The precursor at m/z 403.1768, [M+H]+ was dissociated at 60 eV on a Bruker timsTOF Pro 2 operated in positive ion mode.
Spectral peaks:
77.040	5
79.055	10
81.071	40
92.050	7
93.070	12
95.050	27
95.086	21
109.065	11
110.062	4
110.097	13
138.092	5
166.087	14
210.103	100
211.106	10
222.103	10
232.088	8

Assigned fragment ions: 210.103 C13H12N3+, 166.087 C9H12NO2+, 95.086 C7H11+, 95.050 C6H7O+, 81.071 C6H9+. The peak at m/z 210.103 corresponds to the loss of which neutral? C10H11NO3. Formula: C23H22N4O3. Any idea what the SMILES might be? C1CCC2C(=O)N(CC(=O)Nc3ccccc3-c3nc4ccccc4[nH]3)C(=O)C2C1. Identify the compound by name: N-[2-(1H-1,3-benzodiazol-2-yl)phenyl]-2-(1,3-dioxo-octahydro-1H-isoindol-2-yl)acetamide.
